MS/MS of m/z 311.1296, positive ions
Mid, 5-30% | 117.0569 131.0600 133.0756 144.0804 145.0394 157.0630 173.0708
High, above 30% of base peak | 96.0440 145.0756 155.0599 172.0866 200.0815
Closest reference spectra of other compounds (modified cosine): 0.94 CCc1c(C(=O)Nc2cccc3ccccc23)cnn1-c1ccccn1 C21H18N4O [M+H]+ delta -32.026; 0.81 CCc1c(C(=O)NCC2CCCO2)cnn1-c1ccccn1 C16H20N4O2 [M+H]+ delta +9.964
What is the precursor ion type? [M+H]+
Chemical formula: C17H15FN4O
Q: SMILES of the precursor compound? CCc1c(C(=O)Nc2cccc(F)c2)cnn1-c1ccccn1
MS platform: Orbitrap ID-X
Energy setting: 60% (normalized)
